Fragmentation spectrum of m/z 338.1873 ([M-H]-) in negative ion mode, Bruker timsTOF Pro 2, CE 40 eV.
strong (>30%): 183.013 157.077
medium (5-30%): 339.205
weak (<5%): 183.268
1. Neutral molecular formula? C20H25N3O2
2. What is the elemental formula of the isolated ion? C20H24N3O2-
3. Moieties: amide; benzene ring; pyrazole
4. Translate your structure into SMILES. Cn1nc(-c2ccccc2)cc1C(=O)NC1CCOC2(CCCC2)C1
